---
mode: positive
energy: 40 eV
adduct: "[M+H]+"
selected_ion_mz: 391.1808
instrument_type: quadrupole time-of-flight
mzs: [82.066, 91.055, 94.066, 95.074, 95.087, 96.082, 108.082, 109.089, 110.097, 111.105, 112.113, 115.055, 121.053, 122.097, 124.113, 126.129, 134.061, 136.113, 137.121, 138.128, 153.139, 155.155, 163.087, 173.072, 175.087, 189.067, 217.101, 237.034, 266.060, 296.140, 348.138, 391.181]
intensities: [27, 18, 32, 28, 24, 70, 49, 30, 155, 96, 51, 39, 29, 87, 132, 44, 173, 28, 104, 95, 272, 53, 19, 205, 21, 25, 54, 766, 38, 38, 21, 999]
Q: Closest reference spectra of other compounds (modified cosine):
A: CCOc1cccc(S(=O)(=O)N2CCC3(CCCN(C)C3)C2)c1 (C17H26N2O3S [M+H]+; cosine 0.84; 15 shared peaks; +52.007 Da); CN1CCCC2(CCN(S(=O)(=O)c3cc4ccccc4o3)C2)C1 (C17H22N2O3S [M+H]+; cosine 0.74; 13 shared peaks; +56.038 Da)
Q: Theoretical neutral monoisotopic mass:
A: 390.1726
Q: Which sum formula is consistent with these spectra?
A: C19H26N4O3S
Q: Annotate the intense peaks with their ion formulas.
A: 173.072 C10H9N2O+, 153.139 C9H17N2+, 110.097 C7H12N+
Q: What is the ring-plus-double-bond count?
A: 9
Q: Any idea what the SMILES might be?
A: COc1ccccc1-n1cc(S(=O)(=O)N2CCC3(CCCN(C)C3)C2)cn1
Q: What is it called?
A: 2-{[1-(2-methoxyphenyl)-1H-pyrazol-4-yl]sulfonyl}-7-methyl-2,7-diazaspiro[4.5]decane
